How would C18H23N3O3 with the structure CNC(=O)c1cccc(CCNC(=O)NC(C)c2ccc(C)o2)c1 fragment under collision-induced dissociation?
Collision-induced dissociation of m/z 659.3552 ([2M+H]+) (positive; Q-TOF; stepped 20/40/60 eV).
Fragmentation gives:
222.1242 100 <C11H16N3O2+>
109.0650 46 <C7H9O+>
205.0979 35 <C11H13N2O2+>
179.1190 15 <C10H15N2O+>
330.1816 13 <C18H24N3O3+>
191.0829 6 <C10H11N2O2+>
162.0931 3 <C10H12NO+>
248.1406 3 <C13H18N3O2+>
